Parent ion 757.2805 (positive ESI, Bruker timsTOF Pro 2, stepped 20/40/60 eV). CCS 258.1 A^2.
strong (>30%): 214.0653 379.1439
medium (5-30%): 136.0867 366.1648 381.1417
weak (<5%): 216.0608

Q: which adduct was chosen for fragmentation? [2M+H]+. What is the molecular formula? C17H22N4O4S. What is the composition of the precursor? C34H45N8O8S2+. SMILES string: Cn1ncc2c1CCN(S(C)(=O)=O)C2C(=O)NCCc1cccc(O)c1.
